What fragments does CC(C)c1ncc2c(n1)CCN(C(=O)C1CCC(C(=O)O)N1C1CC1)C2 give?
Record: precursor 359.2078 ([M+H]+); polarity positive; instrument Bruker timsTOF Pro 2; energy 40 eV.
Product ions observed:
163.1219:8[C10H15N2+] 154.0867:100[C8H12NO2+] 138.0749:7 112.1113:14[C7H14N+] 110.0969:17[C7H12N+] 108.0813:31[C7H10N+] 91.0543:9[C7H7+] 68.0516:12[C4H6N+]
Collision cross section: 279.3
